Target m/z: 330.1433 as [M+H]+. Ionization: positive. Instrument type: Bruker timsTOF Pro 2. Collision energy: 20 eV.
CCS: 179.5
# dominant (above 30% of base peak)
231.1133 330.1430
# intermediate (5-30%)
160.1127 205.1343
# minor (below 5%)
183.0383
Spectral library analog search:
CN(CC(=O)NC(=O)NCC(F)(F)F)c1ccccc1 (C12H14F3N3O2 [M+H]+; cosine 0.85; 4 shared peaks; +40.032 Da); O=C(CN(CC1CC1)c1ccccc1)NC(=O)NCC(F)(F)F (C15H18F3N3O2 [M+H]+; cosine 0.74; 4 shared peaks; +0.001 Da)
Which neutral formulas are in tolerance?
C10H24N3O7P (+2.5 ppm), C15H18F3N3O2 (+2.8 ppm), C10H25ClN5O3P (-7.1 ppm), C14H26ClF2NOS (-9.6 ppm); 48 CHNOPSFCl formulas within 10 ppm
Which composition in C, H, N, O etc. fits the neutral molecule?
C15H18F3N3O2
Exercise: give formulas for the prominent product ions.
231.1133 C13H15N2O2+
How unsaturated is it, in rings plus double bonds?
7
What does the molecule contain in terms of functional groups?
amide, imide, tertiary amine, urea, benzene ring, pyrrolidine, trifluoromethyl
Inferred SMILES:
C(F)(F)(F)CNC(=O)NC(=O)CN1CCC(c2ccccc2)C1
